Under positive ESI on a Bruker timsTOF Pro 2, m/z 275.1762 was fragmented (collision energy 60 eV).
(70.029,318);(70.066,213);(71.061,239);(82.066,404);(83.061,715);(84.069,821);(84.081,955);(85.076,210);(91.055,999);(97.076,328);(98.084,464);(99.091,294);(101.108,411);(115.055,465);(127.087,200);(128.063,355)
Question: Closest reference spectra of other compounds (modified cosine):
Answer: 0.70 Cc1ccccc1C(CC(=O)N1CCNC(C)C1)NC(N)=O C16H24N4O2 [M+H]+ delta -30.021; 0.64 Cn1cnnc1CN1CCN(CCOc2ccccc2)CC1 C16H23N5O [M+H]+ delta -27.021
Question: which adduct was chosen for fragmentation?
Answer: [M+H]+
Question: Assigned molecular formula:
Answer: C16H22N2O2
Question: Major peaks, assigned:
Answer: 115.055 C9H7+; 91.055 C7H7+; 84.081 C5H10N+; 84.069 C4H8N2+; 83.061 C4H7N2+
Question: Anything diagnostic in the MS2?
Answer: 91.055 = benzyl/tropylium
Question: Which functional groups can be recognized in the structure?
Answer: amide, secondary amine, benzene ring, piperazine
Question: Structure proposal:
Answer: c1ccccc1C1OCCC1C(=O)N1CCNC(C)C1
